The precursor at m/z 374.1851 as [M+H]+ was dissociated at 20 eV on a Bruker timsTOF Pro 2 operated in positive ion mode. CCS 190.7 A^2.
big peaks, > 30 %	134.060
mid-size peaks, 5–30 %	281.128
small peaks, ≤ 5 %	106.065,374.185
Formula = C23H23N3O2
Smiles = O=C(CCc1ccccn1)NC(Cc1ccccc1)C(=O)Nc1ccccc1
